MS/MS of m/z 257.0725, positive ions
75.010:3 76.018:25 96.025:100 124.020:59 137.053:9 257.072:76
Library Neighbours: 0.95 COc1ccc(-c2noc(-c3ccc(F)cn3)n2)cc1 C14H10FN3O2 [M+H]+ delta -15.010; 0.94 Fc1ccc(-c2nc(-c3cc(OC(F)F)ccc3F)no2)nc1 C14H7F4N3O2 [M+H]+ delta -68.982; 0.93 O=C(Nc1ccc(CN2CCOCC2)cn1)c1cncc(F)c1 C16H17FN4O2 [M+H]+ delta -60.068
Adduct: [M+H-CH3OH]+
Candidate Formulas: C15H13FN2O3 (+1.5 ppm), C7H17FN4O5S (+3.7 ppm), C9H15F3N2O5 (-6.5 ppm); 48 CHNOPSFCl formulas within 10 ppm
Formula: C15H13FN2O3
Groups: ester; amide; methoxy; benzene ring; pyridine; aryl fluoride
Smiles: COC(=O)c1ccccc1N(C)C(=O)c1cncc(F)c1
Instrument: Bruker timsTOF Pro 2
Collision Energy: stepped 20/40/60 eV
Ccs: 151.2
